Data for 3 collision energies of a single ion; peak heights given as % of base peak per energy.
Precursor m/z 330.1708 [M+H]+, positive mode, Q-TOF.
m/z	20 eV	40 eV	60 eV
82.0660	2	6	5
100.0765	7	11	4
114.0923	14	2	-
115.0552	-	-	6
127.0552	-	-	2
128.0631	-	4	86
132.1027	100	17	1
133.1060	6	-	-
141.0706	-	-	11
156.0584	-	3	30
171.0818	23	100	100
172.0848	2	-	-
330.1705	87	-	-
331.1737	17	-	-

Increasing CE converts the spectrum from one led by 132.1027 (C6H14NO2+) to one led by 171.0818 (C12H11O+).
1. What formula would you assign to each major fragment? 171.0818 C12H11O+, 156.0584 C11H8O+, 141.0706 C11H9+, 132.1027 C6H14NO2+, 128.0631 C10H8+, 114.0923 C6H12NO+, 100.0765 C5H10NO+
2. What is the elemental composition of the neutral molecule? C19H23NO4
3. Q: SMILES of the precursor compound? COc1ccc2cccc(CC(=O)N3CC(OC)CC3CO)c2c1
